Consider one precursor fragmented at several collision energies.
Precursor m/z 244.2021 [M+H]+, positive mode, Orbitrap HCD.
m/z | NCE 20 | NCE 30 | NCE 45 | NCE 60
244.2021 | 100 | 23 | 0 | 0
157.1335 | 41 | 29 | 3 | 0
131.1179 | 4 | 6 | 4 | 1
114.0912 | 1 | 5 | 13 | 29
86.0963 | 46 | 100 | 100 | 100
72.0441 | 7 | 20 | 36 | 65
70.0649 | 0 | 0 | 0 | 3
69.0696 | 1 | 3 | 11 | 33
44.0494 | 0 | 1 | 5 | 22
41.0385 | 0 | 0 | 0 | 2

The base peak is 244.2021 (C12H26N3O2+) when the collision energy is low and 86.0963 (C5H12N+) when it is high.
{"fragments": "157.1335 C8H17N2O+, 114.0912 C6H12NO+, 86.0963 C5H12N+, 72.0441 C3H6NO+, 69.0696 C5H9+, 44.0494 C2H6N+", "formula": "C12H25N3O2", "smiles": "CCC(C)C(N)C(=O)NCCN1CCOCC1"}
